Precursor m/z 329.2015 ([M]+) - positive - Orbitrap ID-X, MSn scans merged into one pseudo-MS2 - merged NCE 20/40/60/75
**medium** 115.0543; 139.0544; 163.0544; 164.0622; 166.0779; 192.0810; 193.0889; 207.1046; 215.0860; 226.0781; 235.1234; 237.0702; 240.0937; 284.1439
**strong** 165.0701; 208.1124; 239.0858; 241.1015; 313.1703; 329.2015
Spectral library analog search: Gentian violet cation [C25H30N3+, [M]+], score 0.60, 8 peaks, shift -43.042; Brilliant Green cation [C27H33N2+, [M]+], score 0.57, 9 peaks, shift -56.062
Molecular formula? C23H25N2+
Formula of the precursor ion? C23H25N2+
Assign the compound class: Benzenoids > Benzene and substituted derivatives > Diphenylmethanes
Name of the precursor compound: Malachite green cation
Structure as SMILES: CN(C)c1ccc(C(=C2C=CC(=[N+](C)C)C=C2)c2ccccc2)cc1
